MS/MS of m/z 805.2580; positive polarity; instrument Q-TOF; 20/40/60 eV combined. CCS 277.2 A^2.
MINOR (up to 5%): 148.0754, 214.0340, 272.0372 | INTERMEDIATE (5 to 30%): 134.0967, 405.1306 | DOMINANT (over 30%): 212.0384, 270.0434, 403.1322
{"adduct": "[2M+H]+", "formula": "C20H22N2O5S", "fragments": "403.1322 C20H23N2O5S+, 270.0434 C11H12NO5S+, 212.0384 C9H10NO3S+", "smiles": "CCNS(=O)(=O)c1ccc(C(=O)OCC(=O)N2CCCc3ccccc32)cc1"}
